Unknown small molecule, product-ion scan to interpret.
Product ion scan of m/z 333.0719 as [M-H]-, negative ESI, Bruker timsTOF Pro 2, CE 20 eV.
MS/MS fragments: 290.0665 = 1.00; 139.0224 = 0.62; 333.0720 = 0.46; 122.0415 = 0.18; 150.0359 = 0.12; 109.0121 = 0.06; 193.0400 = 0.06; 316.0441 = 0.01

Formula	C16H15FN2O3S
Groups	amide; benzene ring; thiophene; aryl fluoride
Smiles	C(N)(=O)C(NC(=O)c1cc2c(s1)CCOC2)c1ccc(F)cc1
